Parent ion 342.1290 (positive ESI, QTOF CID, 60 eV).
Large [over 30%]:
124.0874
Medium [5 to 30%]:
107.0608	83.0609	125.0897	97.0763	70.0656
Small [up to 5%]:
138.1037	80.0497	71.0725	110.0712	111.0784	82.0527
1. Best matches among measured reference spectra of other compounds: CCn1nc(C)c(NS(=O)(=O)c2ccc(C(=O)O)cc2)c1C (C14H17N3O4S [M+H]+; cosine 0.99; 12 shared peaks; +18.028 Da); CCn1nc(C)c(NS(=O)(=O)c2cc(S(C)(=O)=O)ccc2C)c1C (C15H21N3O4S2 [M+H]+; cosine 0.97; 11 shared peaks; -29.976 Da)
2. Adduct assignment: [M+H]+
3. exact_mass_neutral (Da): 341.1209
4. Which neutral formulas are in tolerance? C15H20FN3O3S (+2.3 ppm), C20H17F2NO2 (-3.0 ppm), C10H15N9O5 (+6.2 ppm), C7H19ClF3N7O3 (+8.0 ppm); 64 CHNOPSFCl formulas within 10 ppm
5. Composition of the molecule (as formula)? C15H20FN3O3S
6. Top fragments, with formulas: 124.0874 C6H10N3+; 110.0712 C5H8N3+; 107.0608 C6H7N2+; 97.0763 C5H9N2+; 80.0497 C5H6N+
7. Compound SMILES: C(C)n1nc(C)c(NS(=O)(=O)c2ccc(OC)c(F)c2C)c1C
